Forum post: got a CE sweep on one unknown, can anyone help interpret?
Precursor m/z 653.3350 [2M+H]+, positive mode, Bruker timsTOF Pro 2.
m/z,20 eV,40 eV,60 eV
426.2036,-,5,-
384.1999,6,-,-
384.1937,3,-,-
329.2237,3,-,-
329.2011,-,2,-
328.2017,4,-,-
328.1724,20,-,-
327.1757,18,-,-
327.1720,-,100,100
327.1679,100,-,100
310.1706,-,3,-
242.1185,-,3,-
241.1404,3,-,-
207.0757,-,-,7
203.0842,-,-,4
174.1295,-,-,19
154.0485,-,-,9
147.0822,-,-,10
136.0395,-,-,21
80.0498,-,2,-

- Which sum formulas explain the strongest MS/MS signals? 327.1720 C19H23N2O3+, 174.1295 C12H16N+, 136.0395 C7H6NO2+
- Identify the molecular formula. C19H22N2O3
- Candidate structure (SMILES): CCc1ccc(C2CN(C(=O)c3ccn(C)c(=O)c3)CCO2)cc1
